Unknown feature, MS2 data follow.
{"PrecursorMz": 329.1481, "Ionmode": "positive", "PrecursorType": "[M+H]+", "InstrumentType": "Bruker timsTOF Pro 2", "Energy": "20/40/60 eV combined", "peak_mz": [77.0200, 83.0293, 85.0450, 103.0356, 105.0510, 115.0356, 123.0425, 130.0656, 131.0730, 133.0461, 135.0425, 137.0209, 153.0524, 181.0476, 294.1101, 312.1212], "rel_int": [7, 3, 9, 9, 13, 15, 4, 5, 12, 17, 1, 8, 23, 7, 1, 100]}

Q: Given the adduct [M+H]+, what is the neutral mass? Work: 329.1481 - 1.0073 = 328.1408 Da.
Formula: C16H19F3N2O2, +2.9 ppm, RDBE 7 (one of 50 candidates at 10 ppm).
Taking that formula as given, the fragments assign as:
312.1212 C16H17F3NO2+, loss of ammonia (H3N)
181.0476 C7H8F3O2+, loss of C9H12N2
153.0524 C6H8F3O+, loss of C10H12N2O
137.0209 C5H4F3O+, loss of C11H16N2O
133.0461 C6H7F2O+, loss of C10H13FN2O
131.0730 C9H9N+, loss of C7H11F3NO2
115.0356 C6H5F2+, loss of C10H15FN2O2
105.0510 C5H7F2+, loss of C11H13FN2O2
103.0356 C5H5F2+, loss of C11H15FN2O2
Fragment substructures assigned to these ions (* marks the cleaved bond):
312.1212 *C1c2ccccc2CC1NC(=O)C1(C(F)(F)F)CCOCC1
181.0476 *C(=O)C1(C(F)(F)F)CCOCC1
153.0524 *C1(C(F)(F)F)CCOCC1
131.0730 *C1Cc2ccccc2C1N
Compound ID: N-[(1R,2R)-1-amino-2,3-dihydro-1H-inden-2-yl]-4-(trifluoromethyl)oxane-4-carboxamide; molecular formula C16H19F3N2O2; SMILES NC1c2ccccc2CC1NC(=O)C1(C(F)(F)F)CCOCC1
